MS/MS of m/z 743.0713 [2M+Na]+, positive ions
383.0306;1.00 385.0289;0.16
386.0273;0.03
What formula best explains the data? C17H13FN2O2S2. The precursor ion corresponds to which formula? C34H26F2N4NaO4S4+. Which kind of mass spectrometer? Bruker timsTOF Pro 2. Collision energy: 20 eV. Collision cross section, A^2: 253.1.
